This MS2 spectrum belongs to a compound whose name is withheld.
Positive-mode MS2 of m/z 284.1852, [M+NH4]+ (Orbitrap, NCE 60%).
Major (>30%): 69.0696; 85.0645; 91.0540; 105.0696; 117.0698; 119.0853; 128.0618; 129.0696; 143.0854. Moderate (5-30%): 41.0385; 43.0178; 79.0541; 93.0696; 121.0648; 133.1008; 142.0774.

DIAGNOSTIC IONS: 69.0696 = prenyl cation
FORMULA: C15H22O4
CLASS: Lipids and lipid-like molecules > Prenol lipids > Terpene lactones
NP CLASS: Terpenoids > Sesquiterpenoids
SMILES: C=C1C(=O)OC2CC(C)=C(C(C)CCCO)C(O)C12
NAME: britannilactone
